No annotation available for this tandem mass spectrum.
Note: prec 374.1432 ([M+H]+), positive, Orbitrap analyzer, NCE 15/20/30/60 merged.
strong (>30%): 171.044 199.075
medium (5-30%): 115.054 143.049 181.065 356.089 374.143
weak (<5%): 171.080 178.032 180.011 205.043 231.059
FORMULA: C20H23NO4S
SMILES: CCOc1ccc2ccccc2c1C(=O)N1CCC(SCC(=O)OC)C1
